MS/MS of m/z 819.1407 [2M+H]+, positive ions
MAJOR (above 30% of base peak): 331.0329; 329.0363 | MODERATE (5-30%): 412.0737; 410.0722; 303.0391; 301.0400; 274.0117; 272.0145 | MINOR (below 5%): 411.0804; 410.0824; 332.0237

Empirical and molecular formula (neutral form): C15H18ClF2N3O4S
MS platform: Bruker timsTOF Pro 2
CE: 40 eV
CCS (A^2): 272.3
